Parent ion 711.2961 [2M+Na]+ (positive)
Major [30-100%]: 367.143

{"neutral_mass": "344.1525", "formula": "C22H20N2O2", "instrument": "Bruker timsTOF Pro 2", "collision_energy": "20/40/60 eV combined", "ccs": "258.5"}
